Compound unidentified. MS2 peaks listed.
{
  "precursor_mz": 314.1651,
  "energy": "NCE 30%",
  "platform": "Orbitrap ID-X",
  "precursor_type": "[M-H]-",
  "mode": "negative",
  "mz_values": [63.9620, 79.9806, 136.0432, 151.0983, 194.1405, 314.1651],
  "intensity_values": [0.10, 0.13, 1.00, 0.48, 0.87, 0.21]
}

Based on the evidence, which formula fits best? C13H25N5O2S
Best-matching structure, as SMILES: N(CC)c1cc(NCCNS(=O)(=O)CCCC)nc(C)n1
